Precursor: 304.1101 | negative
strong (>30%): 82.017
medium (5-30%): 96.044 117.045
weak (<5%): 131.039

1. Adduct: [M-H]-
2. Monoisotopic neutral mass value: 305.1176
3. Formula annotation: C15H16FN3O3
4. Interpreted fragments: 117.045 C7H5N2-; 96.044 C5H6NO-; 82.017 C3H2N2O-
5. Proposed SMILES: Cc1cc(C(=O)NC2COCC2Oc2cn[nH]c2)ccc1F
6. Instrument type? Bruker timsTOF Pro 2
7. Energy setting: 60 eV
8. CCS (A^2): 177.9
